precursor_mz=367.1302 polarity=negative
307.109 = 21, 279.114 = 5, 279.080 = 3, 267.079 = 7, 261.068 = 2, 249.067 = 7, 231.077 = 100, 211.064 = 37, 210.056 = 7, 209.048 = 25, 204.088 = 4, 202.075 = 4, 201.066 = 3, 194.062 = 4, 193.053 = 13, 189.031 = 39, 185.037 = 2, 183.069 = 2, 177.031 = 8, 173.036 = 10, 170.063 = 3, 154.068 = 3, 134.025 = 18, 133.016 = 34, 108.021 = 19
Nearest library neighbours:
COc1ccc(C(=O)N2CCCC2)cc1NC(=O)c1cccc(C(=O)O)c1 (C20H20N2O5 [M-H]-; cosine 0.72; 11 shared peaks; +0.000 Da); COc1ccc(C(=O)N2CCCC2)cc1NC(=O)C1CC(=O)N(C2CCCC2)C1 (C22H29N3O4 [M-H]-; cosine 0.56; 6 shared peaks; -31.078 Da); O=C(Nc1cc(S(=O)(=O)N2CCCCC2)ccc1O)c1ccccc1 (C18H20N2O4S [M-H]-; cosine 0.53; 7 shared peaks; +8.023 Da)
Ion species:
[M-H]-
Exact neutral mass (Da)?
368.1372
Which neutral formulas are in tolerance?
C20H20N2O5 (+0.7 ppm), C16H27F2O3PS (-3.2 ppm), C13H20F4N6S (-8.6 ppm); 104 CHNOPSFCl formulas within 10 ppm
Which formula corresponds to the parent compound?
C20H20N2O5
Which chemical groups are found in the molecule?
carboxylic acid, amide, methoxy, benzene ring, pyrrolidine
Chemical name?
4-{[2-methoxy-5-(pyrrolidine-1-carbonyl)phenyl]carbamoyl}benzoic acid
Any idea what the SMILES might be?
COc1ccc(C(=O)N2CCCC2)cc1NC(=O)c1ccc(C(=O)O)cc1
Instrument:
Bruker timsTOF Pro 2
Energy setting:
60 eV
Collision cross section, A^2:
213.7
